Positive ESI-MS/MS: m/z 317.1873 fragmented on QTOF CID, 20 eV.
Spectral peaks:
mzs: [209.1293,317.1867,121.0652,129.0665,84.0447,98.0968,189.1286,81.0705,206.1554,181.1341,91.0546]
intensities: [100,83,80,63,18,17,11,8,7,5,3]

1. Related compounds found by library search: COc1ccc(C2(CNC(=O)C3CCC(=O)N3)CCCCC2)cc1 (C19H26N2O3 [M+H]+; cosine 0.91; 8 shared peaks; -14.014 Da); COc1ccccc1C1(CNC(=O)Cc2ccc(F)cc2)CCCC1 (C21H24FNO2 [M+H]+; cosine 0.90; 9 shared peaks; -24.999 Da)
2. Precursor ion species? [M+H]+
3. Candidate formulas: C16H29O4P (-1.0 ppm), C13H27F3N2OS (+1.3 ppm), C11H24N8OS (+2.0 ppm), C18H24N2O3 (+4.2 ppm), C13H22F2N6O (-7.2 ppm); 26 CHNOPSFCl formulas within 10 ppm
4. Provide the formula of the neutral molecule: C18H24N2O3
5. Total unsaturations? 8
6. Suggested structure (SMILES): COc1ccccc1C1(CNC(=O)C2CCC(=O)N2)CCCC1
